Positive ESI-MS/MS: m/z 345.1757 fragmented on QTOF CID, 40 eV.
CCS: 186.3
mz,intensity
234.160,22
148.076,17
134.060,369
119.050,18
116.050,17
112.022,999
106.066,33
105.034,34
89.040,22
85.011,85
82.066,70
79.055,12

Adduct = [M+H]+
Neutral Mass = 344.1671
Formula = C18H24N4OS
Fragments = 134.060 C8H8NO+; 112.022 C5H6NS+; 106.066 C7H8N+; 105.034 C7H5O+; 82.066 C5H8N+
Diagnostic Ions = 105.034 = benzoyl
Smiles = Cc1ncsc1CN(CC1CCNC1)C(=O)c1ccc(CN)cc1
Name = 4-(aminomethyl)-N-[(4-methyl-1,3-thiazol-5-yl)methyl]-N-[(pyrrolidin-3-yl)methyl]benzamide
